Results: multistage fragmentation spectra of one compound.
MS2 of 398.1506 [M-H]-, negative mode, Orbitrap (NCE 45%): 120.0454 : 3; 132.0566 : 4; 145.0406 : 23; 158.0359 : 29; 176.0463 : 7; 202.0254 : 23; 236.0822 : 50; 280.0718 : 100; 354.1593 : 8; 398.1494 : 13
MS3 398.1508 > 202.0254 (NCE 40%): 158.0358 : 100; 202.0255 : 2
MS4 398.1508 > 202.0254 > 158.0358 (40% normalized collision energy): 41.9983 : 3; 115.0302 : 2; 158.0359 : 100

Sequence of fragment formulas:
C24H20N3O3- -(C15H16)-> C9H4N3O3- -(CO2)-> C8H4N3O-
1. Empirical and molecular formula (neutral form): C24H21N3O3
2. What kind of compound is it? Organoheterocyclic compounds > Benzimidazoles
3. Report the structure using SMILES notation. c12ccc(C(=O)O)cc1nc(NC(=O)c1ccccc1)n2CCCc1ccccc1
